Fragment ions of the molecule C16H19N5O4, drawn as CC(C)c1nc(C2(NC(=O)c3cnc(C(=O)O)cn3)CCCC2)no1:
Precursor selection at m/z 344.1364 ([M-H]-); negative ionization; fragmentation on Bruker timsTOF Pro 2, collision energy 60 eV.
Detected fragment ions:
111.0559 | 100% <C5H7N2O->
162.0796 | 7%
161.0719 | 6% <C9H9N2O->
68.0007 | 4% <C2N2O->
177.1040 | 3% <C10H13N2O->
109.0407 | 3% <C5H5N2O->
Ion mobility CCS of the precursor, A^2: 207.1
